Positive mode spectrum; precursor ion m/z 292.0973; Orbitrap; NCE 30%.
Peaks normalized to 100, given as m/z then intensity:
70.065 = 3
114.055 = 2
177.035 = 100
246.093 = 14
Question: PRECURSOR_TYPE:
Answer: [M+H]+
Question: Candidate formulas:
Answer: C9H15FN5O3P (+1.3 ppm), C15H14FNO4 (-2.3 ppm), C8H11F2N7O3 (+3.0 ppm), C10H17N3O5S (+3.9 ppm), C8H14FN7O2S (-4.6 ppm); 18 CHNOPSFCl formulas within 5 ppm
Question: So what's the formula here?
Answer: C15H14FNO4
Question: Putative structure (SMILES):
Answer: Cc1c(C(=O)N2CCCC2C(=O)O)oc2c(F)cccc12
